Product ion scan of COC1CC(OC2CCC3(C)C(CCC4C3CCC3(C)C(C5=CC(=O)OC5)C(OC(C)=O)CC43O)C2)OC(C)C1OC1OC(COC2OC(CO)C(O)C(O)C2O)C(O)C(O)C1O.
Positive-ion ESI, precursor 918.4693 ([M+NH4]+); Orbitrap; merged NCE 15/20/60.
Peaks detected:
85.028 (227) <C4H5O2+>;
95.049 (182);
113.060 (999);
145.050 (243) <C6H9O4+>;
189.076 (220) <C8H13O5+>;
325.113 (423) <C12H21O10+>;
373.237 (242) <C23H33O4+>;
433.259 (466) <C25H37O6+>
